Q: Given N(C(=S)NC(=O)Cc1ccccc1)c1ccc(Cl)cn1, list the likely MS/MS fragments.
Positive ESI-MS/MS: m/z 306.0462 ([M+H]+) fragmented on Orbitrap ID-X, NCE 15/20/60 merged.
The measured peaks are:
# dominant [over 30%]
130.0052	170.9780 [C6H4ClN2S+]	188.0048 [C6H7ClN3S+]
# intermediate [5 to 30%]
91.0539 [C7H7+]	136.0757 [C8H10NO+]	306.0475 [C14H13ClN3OS+]
# minor [up to 5%]
111.9950 [C5H3ClN+]	129.0212 [C5H6ClN2+]	145.9825
